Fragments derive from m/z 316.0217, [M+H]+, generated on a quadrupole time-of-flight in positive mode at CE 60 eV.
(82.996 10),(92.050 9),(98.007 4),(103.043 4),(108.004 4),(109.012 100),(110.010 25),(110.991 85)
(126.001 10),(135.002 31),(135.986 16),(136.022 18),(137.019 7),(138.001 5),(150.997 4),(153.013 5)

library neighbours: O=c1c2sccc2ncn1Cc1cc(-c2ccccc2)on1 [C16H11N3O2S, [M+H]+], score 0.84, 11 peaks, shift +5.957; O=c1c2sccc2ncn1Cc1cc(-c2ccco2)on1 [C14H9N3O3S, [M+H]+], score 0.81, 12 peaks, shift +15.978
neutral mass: 315.0136
candidate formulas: C14H9N3O2S2 (+2.6 ppm), C10H5F3N5O2P (+3.6 ppm), C9H11ClFNO8 (-4.1 ppm); 77 CHNOPSFCl formulas within 10 ppm
formula: C14H9N3O2S2
precursor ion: C14H10N3O2S2+
fragments: 153.013 C6H5N2OS+, 136.022 C7H6NS+, 135.986 C6H2NOS+, 135.002 C6H3N2S+, 82.996 C4H3S+
smiles: O=c1c2sccc2ncn1Cc1cc(-c2cccs2)on1
name: 3-{[5-(thiophen-2-yl)-1,2-oxazol-3-yl]methyl}-3H,4H-thieno[3,2-d]pyrimidin-4-one
